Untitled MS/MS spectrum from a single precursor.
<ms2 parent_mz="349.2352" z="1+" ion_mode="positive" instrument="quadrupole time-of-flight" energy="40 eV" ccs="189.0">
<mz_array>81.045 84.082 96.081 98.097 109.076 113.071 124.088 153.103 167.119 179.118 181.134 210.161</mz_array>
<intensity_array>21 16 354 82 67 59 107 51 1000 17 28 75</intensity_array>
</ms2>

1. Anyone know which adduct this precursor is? [M+H]+
2. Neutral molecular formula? C17H28N6O2
3. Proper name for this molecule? N-(1,3-dimethyl-1H-pyrazol-5-yl)-2-[4-(3-ethyl-2-oxoimidazolidin-1-yl)piperidin-1-yl]acetamide
4. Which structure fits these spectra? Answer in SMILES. CCN1CCN(C2CCN(CC(=O)Nc3cc(C)nn3C)CC2)C1=O
